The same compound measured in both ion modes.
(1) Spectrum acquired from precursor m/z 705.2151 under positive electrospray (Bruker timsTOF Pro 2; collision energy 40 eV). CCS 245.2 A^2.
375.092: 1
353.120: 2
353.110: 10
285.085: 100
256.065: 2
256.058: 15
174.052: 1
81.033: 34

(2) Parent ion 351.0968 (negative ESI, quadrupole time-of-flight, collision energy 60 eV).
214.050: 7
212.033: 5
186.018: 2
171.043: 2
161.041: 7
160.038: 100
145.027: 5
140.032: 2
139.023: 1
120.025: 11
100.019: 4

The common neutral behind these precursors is 352.1039 from 705.2151 as [2M+H]+, 352.1041 from 351.0968 as [M-H]-.
1. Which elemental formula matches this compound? C17H15F3N2O3
2. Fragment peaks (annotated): from the [2M+H]+ precursor, 353.110 C17H16F3N2O3+, 285.085 C13H12F3N2O2+, 256.058 C12H9F3NO2+, 81.033 C5H5O+
3. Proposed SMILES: O=C(Nc1cccc(C(F)(F)F)c1)C1CC(=O)N(Cc2ccco2)C1
